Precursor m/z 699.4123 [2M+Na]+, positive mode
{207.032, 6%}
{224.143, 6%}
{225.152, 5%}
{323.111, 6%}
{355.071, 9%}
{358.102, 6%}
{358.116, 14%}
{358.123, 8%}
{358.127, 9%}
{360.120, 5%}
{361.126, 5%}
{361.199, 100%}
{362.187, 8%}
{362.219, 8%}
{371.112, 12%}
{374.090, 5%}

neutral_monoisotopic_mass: 338.2107. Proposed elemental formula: C20H26N4O. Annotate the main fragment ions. 361.199 C20H26N4NaO+. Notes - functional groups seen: amide, benzene ring, pyrrolidine, pyrazole. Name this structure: 1,3-dimethyl-4-[2-(1,2,3,4-tetrahydronaphthalen-1-yl)pyrrolidine-1-carbonyl]-1H-pyrazol-5-amine. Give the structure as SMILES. c1cccc2c1C(C1CCCN1C(=O)c1c(C)nn(C)c1N)CCC2. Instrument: Bruker timsTOF Pro 2. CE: stepped 20/40/60 eV.
